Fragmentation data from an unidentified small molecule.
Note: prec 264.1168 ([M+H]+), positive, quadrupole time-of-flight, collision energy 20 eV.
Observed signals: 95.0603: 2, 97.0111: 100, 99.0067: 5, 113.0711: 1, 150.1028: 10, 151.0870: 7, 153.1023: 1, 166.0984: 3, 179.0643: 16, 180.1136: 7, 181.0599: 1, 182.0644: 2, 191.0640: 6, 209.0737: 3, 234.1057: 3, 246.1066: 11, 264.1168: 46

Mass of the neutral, [M+H]+ basis: 264.1168 - 1.0073 = 263.1095 Da
Accurate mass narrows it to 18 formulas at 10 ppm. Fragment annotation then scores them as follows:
C13H17N3OS +1.1 ppm, 96%
C10H18FN3O2S -3.2 ppm, 84%
C11H22NO2PS -5.2 ppm, 65%
Preferred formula C13H17N3OS -- +1.1 ppm, RDBE 7, strongest fragment support.
Explained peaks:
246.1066 C13H16N3S+, loss of water (H2O)
180.1136 C9H14N3O+, loss of C4H4S
166.0984 C8H12N3O+, loss of C5H6S
151.0870 C8H11N2O+, loss of C5H7NS
150.1028 C8H12N3+, loss of C5H6OS
97.0111 C5H5S+, loss of C8H13N3O
Which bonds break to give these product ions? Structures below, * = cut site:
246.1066 *CCC(NCc1cccs1)C(*)c1nccn1C
180.1136 *CNC1CCOC1c1nccn1C
166.0984 *NC1CCOC1c1nccn1C
151.0870 *C1CCOC1c1nccn1C
Correct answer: Cn1ccnc1C1OCCC1NCc1cccs1 with formula C13H17N3OS
